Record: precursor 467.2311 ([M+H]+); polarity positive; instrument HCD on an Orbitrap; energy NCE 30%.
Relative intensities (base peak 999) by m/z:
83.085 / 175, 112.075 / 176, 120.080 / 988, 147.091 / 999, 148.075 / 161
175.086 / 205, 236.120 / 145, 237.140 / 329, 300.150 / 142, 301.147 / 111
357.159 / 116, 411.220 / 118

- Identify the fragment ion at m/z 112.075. C6H10NO+
- Assign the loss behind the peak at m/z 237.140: C10H10N6O
- State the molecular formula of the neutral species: C23H27FN8O2
- Structural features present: amide, benzene ring, piperidine, aryl fluoride
- Propose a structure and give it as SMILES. O=C(Nc1ccc(F)c(NC(=O)C2CCCCC2)c1)C1CCN(c2ccc3nnnn3n2)CC1
